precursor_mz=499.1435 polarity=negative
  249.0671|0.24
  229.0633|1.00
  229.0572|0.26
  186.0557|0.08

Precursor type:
[2M-H]-
State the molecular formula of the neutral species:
C12H11FN2O3
Propose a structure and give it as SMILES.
O=C1COc2ccc(C(=O)NC3CC3F)cc2N1
Instrument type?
Bruker timsTOF Pro 2
Collision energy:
40 eV
Collision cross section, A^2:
216.3
